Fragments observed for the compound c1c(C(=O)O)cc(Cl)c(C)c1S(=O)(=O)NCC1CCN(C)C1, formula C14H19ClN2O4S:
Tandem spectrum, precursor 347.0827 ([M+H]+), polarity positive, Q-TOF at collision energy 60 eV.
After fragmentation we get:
s (30-100%)	96.0811 [C6H10N+]
m (5-30%)	77.0399 [C6H5+]	80.0492 [C5H6N+]	81.0568 [C5H7N+]	82.0651 [C5H8N+]	83.0603 [C4H7N2+]	94.0660 [C6H8N+]	98.0970 [C6H12N+]	141.0104 [C7H6ClO+]	169.0066
w (0-5%)	68.0496 [C4H6N+]	79.0554 [C6H7+]	85.0891 [C5H11N+]	105.0333 [C7H5O+]	123.0019
